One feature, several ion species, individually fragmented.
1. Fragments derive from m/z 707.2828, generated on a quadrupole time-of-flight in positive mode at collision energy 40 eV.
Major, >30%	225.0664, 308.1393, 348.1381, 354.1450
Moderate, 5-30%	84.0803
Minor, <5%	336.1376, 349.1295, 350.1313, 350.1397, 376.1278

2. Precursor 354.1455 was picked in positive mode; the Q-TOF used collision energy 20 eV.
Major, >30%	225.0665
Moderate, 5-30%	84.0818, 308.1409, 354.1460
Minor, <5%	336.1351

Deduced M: 353.1378 from 707.2828 as [2M+H]+, 353.1382 from 354.1455 as [M+H]+.
{"formula": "C19H19N3O4", "fragments": "from the [2M+H]+ precursor, 354.1450 C19H20N3O4+, 308.1393 C18H18N3O2+, 225.0664 C13H9N2O2+, 84.0803 C5H10N+", "name": "1-[3-(pyridine-3-amido)benzoyl]piperidine-2-carboxylic acid", "smiles": "O=C(Nc1cccc(C(=O)N2CCCCC2C(=O)O)c1)c1cccnc1"}
